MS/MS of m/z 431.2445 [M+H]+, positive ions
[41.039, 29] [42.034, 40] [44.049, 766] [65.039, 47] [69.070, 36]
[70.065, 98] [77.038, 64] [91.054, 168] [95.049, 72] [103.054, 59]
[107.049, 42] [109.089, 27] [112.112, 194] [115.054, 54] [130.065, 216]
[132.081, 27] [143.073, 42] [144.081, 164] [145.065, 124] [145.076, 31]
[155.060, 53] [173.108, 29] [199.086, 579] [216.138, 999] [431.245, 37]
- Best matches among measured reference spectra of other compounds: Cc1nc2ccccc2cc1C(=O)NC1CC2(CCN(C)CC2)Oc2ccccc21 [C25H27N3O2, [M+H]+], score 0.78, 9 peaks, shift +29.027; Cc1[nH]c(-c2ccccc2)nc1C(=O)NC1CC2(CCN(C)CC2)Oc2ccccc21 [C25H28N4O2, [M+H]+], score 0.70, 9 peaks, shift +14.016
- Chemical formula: C26H30N4O2
- Can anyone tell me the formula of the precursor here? C26H31N4O2+
- Main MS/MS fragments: 216.138 C14H18NO+, 199.086 C12H11N2O+, 130.065 C9H8N+, 112.112 C7H14N+, 44.049 C2H6N+
- Diagnostic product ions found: 91.054 = benzyl/tropylium, 77.038 = phenyl
- Output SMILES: Cc1ccccc1-n1ncc(C(=O)NC2CC3(CCN(C)CC3)Oc3ccccc32)c1C
- MS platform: Orbitrap ID-X, MSn scans merged into one pseudo-MS2
- Collision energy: NCE 20/30/40/60 merged
